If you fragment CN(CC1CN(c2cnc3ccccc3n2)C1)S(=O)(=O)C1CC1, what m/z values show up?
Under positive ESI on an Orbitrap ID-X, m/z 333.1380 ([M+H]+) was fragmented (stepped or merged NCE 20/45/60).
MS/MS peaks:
strong (>30%): 184.0869 333.1378
medium (5-30%): 147.0551 158.0711 170.0712 185.0947
weak (<5%): 129.0445 131.0601 148.0425 169.0759
